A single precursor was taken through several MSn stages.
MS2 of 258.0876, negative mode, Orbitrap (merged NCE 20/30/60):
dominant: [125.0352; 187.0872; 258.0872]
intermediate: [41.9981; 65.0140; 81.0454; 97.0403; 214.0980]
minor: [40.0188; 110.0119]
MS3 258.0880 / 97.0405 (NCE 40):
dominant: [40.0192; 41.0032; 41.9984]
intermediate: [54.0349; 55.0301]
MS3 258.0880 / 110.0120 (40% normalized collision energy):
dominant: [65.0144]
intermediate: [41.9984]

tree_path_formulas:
C13H12N3O3-, minus C9H7NO2 gives C4H5N2O-
C13H12N3O3-, minus C9H10NO gives C4H2N2O2-
{"adduct": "[M-H]-", "formula": "C13H13N3O3", "smiles": "Cc1ccc(NC(=O)c2cc(C(=O)O)nn2C)cc1"}
